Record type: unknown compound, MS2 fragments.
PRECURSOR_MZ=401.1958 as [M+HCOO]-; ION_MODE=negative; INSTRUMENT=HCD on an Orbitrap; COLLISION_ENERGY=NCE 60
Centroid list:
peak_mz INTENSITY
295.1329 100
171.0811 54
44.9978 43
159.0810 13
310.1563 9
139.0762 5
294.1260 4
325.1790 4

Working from [M+HCOO]-: M = 401.1958 - 44.9982 = 356.1976 Da.
The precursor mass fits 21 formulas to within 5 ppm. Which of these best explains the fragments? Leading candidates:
C16H29N4O3P -0.4 ppm, 100%
C15H25FN6O3 +1.1 ppm, 100%
C22H28O4 -3.3 ppm, 100%
C18H24N6O2 +4.3 ppm, 96%
Result: C22H28O4 (-3.3 ppm, RDBE 9). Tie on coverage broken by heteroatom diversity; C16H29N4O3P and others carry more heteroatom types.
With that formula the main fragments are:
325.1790 C21H25O3-, loss of C2H4O3
310.1563 C20H22O3-, loss of C3H7O3
295.1329 C19H19O3-, loss of C4H10O3
294.1260 C19H18O3-, loss of C4H11O3
171.0811 C12H11O-, loss of C11H18O5
159.0810 C11H11O-, loss of C12H18O5
139.0762 C8H11O2-, loss of C15H18O4
Substructures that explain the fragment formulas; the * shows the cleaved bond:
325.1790 *C(=O)C1(O)C(C)CC2C3CCC4=CC(=O)C=CC4(C)C3=CCC21C
171.0811 *C=C1C(*)CCC2=CC(=O)C=CC21C
Identified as vamorolone (C22H28O4); SMILES: CC1CC2C3CCC4=CC(=O)C=CC4(C)C3=CCC2(C)C1(O)C(=O)CO
A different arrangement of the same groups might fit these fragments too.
